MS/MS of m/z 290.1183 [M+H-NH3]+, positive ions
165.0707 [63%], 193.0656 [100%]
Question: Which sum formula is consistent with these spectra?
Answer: C19H18N2O2
Question: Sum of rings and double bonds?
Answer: 12
Question: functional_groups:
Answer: amide; benzene ring; pyrrolidine
Question: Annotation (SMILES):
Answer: NC(=O)C1CCCN1C(=O)c1ccc2c(c1)Cc1ccccc1-2
Question: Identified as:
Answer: 1-(9H-fluorene-2-carbonyl)pyrrolidine-2-carboxamide
Question: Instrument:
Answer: Bruker timsTOF Pro 2
Question: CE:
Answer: 40 eV
Question: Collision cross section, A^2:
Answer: 167.1
